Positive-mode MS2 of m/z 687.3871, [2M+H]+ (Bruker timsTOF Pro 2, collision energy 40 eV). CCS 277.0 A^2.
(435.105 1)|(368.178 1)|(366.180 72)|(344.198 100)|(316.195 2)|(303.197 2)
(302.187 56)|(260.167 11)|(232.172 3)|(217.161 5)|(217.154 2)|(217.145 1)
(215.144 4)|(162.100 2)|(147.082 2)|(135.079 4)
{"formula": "C19H25N3O3", "smiles": "CCOc1ccc(CCC2CCN(C(=O)c3noc(C)n3)CC2)cc1"}
